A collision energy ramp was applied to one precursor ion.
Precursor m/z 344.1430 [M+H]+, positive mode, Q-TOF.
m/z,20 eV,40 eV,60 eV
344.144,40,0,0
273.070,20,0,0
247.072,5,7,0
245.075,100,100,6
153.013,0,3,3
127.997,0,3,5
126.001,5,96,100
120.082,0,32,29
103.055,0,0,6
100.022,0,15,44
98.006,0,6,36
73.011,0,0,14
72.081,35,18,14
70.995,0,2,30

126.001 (C5H4NOS+) becomes the base peak at high energy, while 245.075 (C13H13N2OS+) holds that role at low energy.
Annotated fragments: 273.070 C14H13N2O2S+; 245.075 C13H13N2OS+; 126.001 C5H4NOS+; 120.082 C8H10N+; 100.022 C4H6NS+; 98.006 C4H4NS+; 72.081 C4H10N+
Predicted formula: C18H21N3O2S
Output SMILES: Cc1ncsc1C(=O)NC(Cc1ccccc1)C(=O)N1CCCC1
